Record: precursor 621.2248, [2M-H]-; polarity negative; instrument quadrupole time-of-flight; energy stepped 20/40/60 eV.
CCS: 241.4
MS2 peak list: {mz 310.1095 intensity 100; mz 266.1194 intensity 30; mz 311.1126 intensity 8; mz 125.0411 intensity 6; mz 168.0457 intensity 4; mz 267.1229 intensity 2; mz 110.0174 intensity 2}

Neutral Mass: 311.1169
Precursor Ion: C30H35F2N2O10-
Fragments: 310.1095 C15H17FNO5-; 266.1194 C14H17FNO3-; 125.0411 C7H6FO-
Formula: C15H18FNO5
Rdbe: 7
Groups: carboxylic acid, amide, methoxy, benzene ring, aryl fluoride
Smiles: COc1cc(C(=O)NC(C(=O)O)C2CCOCC2)ccc1F
Name: 2-[(4-fluoro-3-methoxyphenyl)formamido]-2-(oxan-4-yl)acetic acid
